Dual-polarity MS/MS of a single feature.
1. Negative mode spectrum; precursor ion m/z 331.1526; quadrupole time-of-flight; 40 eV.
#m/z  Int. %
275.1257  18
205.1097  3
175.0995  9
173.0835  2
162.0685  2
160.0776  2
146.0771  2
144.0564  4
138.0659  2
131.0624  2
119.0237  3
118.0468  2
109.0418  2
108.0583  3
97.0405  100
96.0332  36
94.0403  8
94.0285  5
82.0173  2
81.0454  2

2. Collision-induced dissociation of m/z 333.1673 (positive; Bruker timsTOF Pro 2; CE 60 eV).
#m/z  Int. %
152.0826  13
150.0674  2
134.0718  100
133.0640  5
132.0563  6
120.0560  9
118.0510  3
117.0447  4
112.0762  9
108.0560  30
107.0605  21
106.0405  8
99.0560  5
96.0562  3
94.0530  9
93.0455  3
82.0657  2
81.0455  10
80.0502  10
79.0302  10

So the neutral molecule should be 332.1599 from 331.1526 as [M-H]-; 332.1600 from 333.1673 as [M+H]+.
formula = C15H20N6O3
fragments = from the [M-H]- precursor, 275.1257 C12H15N6O2-; 175.0995 C9H11N4-; 97.0405 C4H5N2O-; 94.0403 C4H4N3-; 94.0285 C5H4NO-
smiles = Cc1cc(NC(=O)CN2CCOC(CNc3cccnn3)C2)no1
name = N-(5-methyl-1,2-oxazol-3-yl)-2-(2-{[(pyridazin-3-yl)amino]methyl}morpholin-4-yl)acetamide
